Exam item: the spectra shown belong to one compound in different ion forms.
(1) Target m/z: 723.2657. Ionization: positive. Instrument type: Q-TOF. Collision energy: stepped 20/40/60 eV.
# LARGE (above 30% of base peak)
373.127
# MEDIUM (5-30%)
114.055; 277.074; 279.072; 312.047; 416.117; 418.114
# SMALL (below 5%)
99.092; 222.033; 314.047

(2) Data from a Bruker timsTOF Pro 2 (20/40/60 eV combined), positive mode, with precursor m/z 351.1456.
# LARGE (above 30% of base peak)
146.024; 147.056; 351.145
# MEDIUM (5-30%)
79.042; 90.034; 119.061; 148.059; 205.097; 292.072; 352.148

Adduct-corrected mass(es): 350.1382 from 723.2657 as [2M+Na]+; 350.1383 from 351.1456 as [M+H]+.
- Best-fit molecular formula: C19H18N4O3
- Formula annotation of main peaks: from the [M+H]+ precursor, 147.056 C8H7N2O+, 146.024 C8H4NO2+, 119.061 C7H7N2+, 90.034 C6H4N+, 79.042 C5H5N+
- Can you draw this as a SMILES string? CCCNC(=O)c1ccccc1NC(=O)c1cc(-c2ccncc2)on1
